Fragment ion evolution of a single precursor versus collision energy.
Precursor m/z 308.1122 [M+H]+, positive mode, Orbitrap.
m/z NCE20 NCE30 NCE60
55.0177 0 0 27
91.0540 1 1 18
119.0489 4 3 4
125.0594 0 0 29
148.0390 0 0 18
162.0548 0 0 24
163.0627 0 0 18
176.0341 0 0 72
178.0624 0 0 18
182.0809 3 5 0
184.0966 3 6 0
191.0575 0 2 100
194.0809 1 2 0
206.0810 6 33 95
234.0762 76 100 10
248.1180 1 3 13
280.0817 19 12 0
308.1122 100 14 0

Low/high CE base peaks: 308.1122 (C15H18NO6+) / 191.0575 (C10H9NO3+).
1. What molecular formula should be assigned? C15H17NO6
2. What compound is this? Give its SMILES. CCOC(=O)c1cc(-c2c(OC)cc(OC)cc2OC)no1
